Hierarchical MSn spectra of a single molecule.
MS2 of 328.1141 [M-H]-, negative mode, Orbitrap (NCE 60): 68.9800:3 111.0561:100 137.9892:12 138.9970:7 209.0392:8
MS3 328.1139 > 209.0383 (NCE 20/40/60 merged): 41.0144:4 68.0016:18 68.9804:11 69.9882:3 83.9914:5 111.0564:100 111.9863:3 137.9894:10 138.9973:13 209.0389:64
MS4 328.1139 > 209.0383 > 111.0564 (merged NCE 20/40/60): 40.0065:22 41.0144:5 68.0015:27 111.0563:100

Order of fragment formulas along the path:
C14H19FN3O3S- -(C5H10FNO)-> C9H9N2O2S-
Formula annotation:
C14H20FN3O3S
SMILES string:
CC(C)C(=O)Nc1nc(CC(=O)N2CC(F)CC2CO)cs1
